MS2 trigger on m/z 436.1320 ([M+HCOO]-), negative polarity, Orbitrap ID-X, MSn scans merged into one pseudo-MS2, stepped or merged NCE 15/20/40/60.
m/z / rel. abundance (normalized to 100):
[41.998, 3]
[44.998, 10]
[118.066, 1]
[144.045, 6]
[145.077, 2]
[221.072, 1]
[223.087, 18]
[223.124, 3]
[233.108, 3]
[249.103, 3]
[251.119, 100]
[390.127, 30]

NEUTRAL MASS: 391.1354
PRECURSOR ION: C23H22N3O4S-
FRAGMENTS: 390.127 C22H20N3O2S-; 251.119 C16H15N2O-; 223.087 C14H11N2O-
NEUTRAL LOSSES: CH2O2 (formic acid from the adduct) to 390.127
DIAGNOSTIC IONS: 41.998 = cyanate
FORMULA: C22H21N3O2S
RDBE: 14
GROUPS: amide; urea; benzene ring; thiophene
SMILES: O=C(NCc1cccs1)Nc1ccc2c(c1)N(C(=O)c1ccccc1)CCC2
